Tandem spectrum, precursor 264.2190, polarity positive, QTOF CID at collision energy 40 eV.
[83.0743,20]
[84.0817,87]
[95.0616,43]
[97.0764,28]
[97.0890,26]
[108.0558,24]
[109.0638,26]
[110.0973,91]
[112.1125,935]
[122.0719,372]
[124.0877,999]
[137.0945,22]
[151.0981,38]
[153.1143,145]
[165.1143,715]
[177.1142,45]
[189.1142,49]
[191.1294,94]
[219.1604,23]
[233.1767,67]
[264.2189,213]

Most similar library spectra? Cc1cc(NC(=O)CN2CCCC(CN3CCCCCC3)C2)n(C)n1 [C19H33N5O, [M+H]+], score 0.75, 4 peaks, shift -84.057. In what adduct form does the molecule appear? [M+H]+. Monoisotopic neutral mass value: 263.2110. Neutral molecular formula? C14H25N5. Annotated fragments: 191.1294 C10H15N4+; 165.1143 C8H13N4+; 153.1143 C7H13N4+; 124.0877 C6H10N3+; 122.0719 C6H8N3+; 112.1125 C7H14N+; 110.0973 C7H12N+; 84.0817 C5H10N+. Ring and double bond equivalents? 5. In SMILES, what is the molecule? CN1CCCC(CN(C)c2ccnc(N(C)C)n2)C1.
